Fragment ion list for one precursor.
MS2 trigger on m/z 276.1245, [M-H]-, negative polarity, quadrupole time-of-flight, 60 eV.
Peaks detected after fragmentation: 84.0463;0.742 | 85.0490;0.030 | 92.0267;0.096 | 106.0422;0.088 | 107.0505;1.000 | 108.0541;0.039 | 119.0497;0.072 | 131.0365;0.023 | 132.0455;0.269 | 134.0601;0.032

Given [M-H]-, one obtains M = 276.1245 + 1.0073 = 277.1318 Da.
The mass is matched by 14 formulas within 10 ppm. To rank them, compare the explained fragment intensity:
C15H19NO4 +1.3 ppm, 97%
C13H16FN5O -7.6 ppm, 97%
C8H19N7O2S -1.1 ppm, 87%
C9H20N5O3P +5.1 ppm, 87%
Equal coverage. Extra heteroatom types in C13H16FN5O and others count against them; C15H19NO4 stands (+1.3 ppm, RDBE 7).
Interpretation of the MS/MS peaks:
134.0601 C8H8NO-, loss of C7H10O3
132.0455 C8H6NO-, loss of C7H12O3
119.0497 C8H7O-, loss of C7H11NO3
107.0505 C7H7O-, loss of C8H11NO3
106.0422 C7H6O-, loss of C8H12NO3
84.0463 C4H6NO-, loss of C11H12O3
Substructure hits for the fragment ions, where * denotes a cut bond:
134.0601 *NCc1ccc(C)cc1O*
132.0455 *NCc1ccc(C)cc1O*
107.0505 *Oc1cc(C)ccc1*
106.0422 *Oc1cc(C)ccc1*
Thus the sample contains 2-{[(2-ethoxy-4-methylphenyl)methyl]carbamoyl}cyclopropane-1-carboxylic acid (C15H19NO4), drawn as CCOc1cc(C)ccc1CNC(=O)C1CC1C(=O)O.
